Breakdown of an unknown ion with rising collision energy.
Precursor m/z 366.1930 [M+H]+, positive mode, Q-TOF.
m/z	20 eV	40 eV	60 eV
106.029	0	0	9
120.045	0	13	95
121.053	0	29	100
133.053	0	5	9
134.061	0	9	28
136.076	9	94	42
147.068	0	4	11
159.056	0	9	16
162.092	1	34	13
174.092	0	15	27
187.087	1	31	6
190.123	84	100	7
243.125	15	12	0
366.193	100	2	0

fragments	243.125 C13H15N4O+, 190.123 C12H16NO+, 187.087 C11H11N2O+, 174.092 C11H12NO+, 162.092 C10H12NO+, 147.068 C7H7N4+, 136.076 C8H10NO+, 134.061 C8H8NO+
formula	C20H23N5O2
smiles	COc1ccccc1N1CCC(Nc2ncccc2-c2nc(C)no2)CC1
